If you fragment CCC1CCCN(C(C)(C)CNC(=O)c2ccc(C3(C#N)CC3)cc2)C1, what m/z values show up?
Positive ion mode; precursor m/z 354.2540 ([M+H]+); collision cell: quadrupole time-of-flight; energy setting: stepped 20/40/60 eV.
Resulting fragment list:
114.1282,0.14;115.0547,0.27;140.0499,0.03;141.0576,0.06;142.0654,0.12;170.0613,1.00;241.1341,0.27;354.2549,0.54
